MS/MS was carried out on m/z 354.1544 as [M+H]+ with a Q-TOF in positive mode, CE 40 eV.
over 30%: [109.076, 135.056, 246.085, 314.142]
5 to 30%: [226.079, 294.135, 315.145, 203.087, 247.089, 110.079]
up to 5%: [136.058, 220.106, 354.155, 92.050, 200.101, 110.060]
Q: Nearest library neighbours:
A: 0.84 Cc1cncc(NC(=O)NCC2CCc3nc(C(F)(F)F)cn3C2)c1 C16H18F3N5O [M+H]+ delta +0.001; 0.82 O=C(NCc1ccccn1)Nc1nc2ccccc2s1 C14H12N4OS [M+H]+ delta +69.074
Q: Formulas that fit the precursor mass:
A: C15H25F2NO4S (-0.3 ppm), C13H19F4N5O2 (-1.0 ppm), C16H18F3N5O (+2.2 ppm), C13H20ClN9O (-2.3 ppm), C11H25ClN7O2P (-7.0 ppm); 54 CHNOPSFCl formulas within 10 ppm
Q: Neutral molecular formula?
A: C16H18F3N5O
Q: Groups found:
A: urea; pyridine; imidazole; trifluoromethyl
Q: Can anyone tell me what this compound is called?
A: 1-(2-methylpyridin-4-yl)-3-{[2-(trifluoromethyl)-5H,6H,7H,8H-imidazo[1,2-a]pyridin-6-yl]methyl}urea
Q: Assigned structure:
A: c1(C)cc(NC(=O)NCC2CCc3nc(C(F)(F)F)cn3C2)ccn1
